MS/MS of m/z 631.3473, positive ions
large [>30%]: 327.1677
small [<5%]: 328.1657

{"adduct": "[2M+Na]+", "formula": "C17H24N2O3", "instrument": "Bruker timsTOF Pro 2", "collision_energy": "20 eV", "ccs": "245.4"}
